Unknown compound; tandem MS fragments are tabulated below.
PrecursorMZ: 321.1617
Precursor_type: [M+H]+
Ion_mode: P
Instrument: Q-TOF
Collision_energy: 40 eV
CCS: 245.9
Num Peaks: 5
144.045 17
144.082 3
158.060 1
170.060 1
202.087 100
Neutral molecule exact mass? 320.1536. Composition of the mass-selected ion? C17H22FN2O3+. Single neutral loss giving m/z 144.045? C8H16FNO2. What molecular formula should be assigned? C17H21FN2O3. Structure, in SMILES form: c1cccc2c1c(C(=O)N1CC(F)CC1CO)cn2CCOC.
